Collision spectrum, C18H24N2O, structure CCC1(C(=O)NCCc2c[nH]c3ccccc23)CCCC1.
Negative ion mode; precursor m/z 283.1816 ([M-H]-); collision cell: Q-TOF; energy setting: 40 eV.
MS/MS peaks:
140.1083[100] C8H14NO-, 112.0767[13] C6H10NO-, 116.0496[6] C8H6N-, 130.0655[6] C9H8N-, 128.0497[3] C9H6N-, 110.0592[3] C6H8NO-, 283.1807[2] C18H23N2O-
